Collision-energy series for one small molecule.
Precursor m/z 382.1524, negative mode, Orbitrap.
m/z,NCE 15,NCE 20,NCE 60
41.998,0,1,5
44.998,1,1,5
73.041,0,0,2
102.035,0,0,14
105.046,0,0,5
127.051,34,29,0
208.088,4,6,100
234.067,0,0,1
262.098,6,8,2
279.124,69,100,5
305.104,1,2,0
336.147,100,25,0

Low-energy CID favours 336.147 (C18H18N5O2-), whereas high-energy CID favours 208.088 (C13H10N3-).
Question: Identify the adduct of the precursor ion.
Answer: [M+HCOO]-
Question: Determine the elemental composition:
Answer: C18H19N5O2
Question: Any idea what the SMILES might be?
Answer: c1cc(NC(=O)CCNC(=O)NC)ccc1-n1ncc2ccccc21
Question: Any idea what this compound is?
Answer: N-[4-(1H-indazol-1-yl)phenyl]-3-[(methylcarbamoyl)amino]propanamide
